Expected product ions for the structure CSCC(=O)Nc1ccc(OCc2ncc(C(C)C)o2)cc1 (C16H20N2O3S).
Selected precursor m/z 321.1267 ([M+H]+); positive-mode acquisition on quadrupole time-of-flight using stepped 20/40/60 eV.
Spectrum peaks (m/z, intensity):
(79.0550, 3) | (80.0508, 5) | (81.0579, 5) | (82.0662, 12) | (94.0660, 7) | (96.0815, 9) | (110.0608, 32) | (124.0765, 100) | (198.0587, 3) | (233.1292, 14) | (321.1277, 19)
Ion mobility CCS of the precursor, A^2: 183.2
